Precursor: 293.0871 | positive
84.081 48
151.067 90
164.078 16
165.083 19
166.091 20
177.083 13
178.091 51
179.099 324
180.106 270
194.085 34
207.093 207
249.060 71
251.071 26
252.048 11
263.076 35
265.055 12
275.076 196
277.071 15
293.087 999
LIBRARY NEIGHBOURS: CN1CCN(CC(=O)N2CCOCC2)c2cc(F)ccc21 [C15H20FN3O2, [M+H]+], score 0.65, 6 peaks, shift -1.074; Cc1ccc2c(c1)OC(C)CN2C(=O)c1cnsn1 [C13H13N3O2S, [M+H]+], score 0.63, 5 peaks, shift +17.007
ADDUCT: [M+H]+
NEUTRAL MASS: 292.0794
FORMULA: C13H13FN4OS
NEUTRAL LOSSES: H2O (water) to 275.076; CH2O (formaldehyde) to 263.076
SMILES: c12ccc(F)cc1N(C(=O)c1cnsn1)CCCN2C
INSTRUMENT: Bruker timsTOF Pro 2
COLLISION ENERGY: 20 eV
CCS: 158.9
